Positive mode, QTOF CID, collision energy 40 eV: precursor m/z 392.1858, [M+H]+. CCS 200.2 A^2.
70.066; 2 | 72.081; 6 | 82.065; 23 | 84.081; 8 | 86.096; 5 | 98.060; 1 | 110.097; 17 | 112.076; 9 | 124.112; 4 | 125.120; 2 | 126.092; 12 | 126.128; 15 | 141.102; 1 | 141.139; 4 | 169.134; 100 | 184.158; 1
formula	C19H26ClN5O2
fragments	169.134 C9H17N2O+; 126.128 C8H16N+; 126.092 C7H12NO+; 112.076 C6H10NO+; 110.097 C7H12N+; 84.081 C5H10N+; 82.065 C5H8N+; 72.081 C4H10N+
smiles	COc1ccc(Cl)c(-c2cn(CC(=O)NC3CCN(C(C)C)CC3)nn2)c1
